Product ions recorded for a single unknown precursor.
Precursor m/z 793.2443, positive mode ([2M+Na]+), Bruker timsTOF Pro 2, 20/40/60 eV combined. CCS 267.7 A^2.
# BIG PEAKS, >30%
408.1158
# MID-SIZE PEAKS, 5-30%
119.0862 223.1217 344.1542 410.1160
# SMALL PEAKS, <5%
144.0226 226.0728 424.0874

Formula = C20H20FN3O2S
Smiles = Cc1ccc(C)c(CS(=O)(=O)c2nnc(-c3ccccc3F)n2C2CC2)c1
Name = 4-cyclopropyl-3-[(2,5-dimethylphenyl)methanesulfonyl]-5-(2-fluorophenyl)-4H-1,2,4-triazole
